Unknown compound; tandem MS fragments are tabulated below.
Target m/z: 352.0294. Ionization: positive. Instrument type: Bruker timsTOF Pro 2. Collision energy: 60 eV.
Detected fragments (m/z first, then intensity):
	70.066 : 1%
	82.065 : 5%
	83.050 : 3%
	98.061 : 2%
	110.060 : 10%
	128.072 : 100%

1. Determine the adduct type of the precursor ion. [M+H]+
2. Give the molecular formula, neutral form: C14H14BrN3O3
3. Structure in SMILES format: O=C(O)C1CCN(Cc2nc(-c3cccc(Br)c3)no2)C1
